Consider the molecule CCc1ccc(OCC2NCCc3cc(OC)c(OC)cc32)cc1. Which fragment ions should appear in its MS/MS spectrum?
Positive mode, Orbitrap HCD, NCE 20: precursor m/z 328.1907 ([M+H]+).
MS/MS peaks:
147.080|167
165.091|131
175.099|82
189.091|113
190.099|187
206.118|999
311.164|51
328.191|875
